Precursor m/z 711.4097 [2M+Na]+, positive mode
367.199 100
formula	C20H28N2O3
instrument	Bruker timsTOF Pro 2
collision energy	40 eV
ccs	261.9
